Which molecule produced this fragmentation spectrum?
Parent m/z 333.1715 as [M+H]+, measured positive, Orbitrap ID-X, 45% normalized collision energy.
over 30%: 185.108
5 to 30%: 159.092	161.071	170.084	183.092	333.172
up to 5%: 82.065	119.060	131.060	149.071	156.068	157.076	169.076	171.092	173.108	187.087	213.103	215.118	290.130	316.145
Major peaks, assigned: 185.108 C12H13N2+, 161.071 C9H9N2O+, 159.092 C10H11N2+
What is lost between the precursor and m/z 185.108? C8H8N2O
Which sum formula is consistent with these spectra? C20H20N4O
Enter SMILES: Cc1ccc2oc(N3CCC(c4nc5ccccc5[nH]4)CC3)nc2c1
